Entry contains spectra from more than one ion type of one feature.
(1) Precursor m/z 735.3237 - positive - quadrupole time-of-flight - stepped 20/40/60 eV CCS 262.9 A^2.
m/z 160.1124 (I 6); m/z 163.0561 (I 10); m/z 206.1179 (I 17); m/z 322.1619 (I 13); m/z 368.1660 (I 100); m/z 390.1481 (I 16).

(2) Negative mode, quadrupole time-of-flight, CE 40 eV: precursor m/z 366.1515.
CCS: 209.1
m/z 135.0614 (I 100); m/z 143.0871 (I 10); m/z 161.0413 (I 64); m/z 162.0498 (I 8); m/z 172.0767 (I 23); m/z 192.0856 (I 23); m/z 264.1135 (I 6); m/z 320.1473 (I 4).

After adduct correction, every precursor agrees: 367.1582 from 735.3237 as [2M+H]+, 367.1588 from 366.1515 as [M-H]-.
Question: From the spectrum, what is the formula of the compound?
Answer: C22H22FNO3
Question: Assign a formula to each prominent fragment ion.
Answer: from the [2M+H]+ precursor, 368.1660 C22H23FNO3+; 206.1179 C12H16NO2+; 160.1124 C11H14N+
Question: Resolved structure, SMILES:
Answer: O=C(C1CC1c1ccc(F)cc1)N1CCC(C(=O)O)(c2ccccc2)CC1
Question: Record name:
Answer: 1-[2-(4-fluorophenyl)cyclopropanecarbonyl]-4-phenylpiperidine-4-carboxylic acid
